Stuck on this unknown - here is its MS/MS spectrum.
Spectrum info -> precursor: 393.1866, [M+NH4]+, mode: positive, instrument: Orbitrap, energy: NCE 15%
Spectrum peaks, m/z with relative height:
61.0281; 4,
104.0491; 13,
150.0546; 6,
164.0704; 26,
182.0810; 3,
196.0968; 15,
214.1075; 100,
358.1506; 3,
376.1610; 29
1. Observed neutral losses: H3N (ammonia from the adduct) to 376.1610
2. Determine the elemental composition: C16H25NO9
3. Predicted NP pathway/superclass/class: Amino acids and Peptides; Amino acid glycosides
4. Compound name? Simmondsin
5. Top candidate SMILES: COC1CC(OC2OC(CO)C(O)C(O)C2O)C(=CC#N)C(O)C1OC
6. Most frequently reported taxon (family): Simmondsiaceae
